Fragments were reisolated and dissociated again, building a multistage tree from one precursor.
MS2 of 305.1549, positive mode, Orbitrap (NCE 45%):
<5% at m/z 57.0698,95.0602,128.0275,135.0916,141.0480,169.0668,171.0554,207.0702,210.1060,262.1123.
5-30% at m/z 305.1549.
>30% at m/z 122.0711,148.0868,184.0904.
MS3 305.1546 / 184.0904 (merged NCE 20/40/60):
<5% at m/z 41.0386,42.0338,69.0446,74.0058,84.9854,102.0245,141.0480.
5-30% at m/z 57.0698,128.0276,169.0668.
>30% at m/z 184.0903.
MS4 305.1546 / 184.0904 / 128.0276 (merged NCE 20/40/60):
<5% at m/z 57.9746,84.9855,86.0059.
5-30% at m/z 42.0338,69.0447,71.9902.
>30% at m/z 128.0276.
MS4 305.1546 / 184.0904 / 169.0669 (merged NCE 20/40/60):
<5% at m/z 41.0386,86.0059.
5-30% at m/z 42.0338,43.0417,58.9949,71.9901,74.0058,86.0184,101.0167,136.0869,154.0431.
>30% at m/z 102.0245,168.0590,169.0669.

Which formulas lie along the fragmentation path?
C14H21N6S+, minus C6H7N3 gives C8H14N3S+, minus C4H8 gives C4H6N3S+
C14H21N6S+, minus C6H7N3 gives C8H14N3S+, minus CH3 gives C7H11N3S+
{"adduct": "[M+H]+", "formula": "C14H20N6S", "smiles": "CC(C)(C)c1nnc(N2CCN(c3ncccn3)CC2)s1"}
